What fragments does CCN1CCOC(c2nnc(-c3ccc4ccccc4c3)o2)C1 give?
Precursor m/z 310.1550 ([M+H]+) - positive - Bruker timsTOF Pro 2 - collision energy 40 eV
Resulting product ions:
Peak m/z | abundance | label
72.044 | 2.4 | C3H6NO+
72.081 | 11.2 | C4H10N+
84.080 | 27.7 | C5H10N+
85.039 | 2.9 | C3H5N2O+
85.052 | 2.9 | C4H7NO+
86.096 | 8.4 | C5H12N+
100.076 | 100.0 | C5H10NO+
114.091 | 44.9 | C6H12NO+
127.054 | 4.1 | C10H7+
153.058 | 2.4 | 
154.065 | 2.4 | 
155.049 | 7.5 | 
197.071 | 4.2 | C12H9N2O+
223.086 | 5.4 | C14H11N2O+
